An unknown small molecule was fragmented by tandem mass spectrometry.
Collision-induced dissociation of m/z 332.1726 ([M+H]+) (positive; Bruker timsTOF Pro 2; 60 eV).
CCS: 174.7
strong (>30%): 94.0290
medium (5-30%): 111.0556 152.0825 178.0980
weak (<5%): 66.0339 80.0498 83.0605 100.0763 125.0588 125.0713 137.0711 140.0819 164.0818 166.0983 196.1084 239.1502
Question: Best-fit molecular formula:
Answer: C16H21N5O3
Question: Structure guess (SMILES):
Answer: CN(CC1CN(C(=O)c2cc[nH]c2)CCO1)c1nccn(C)c1=O
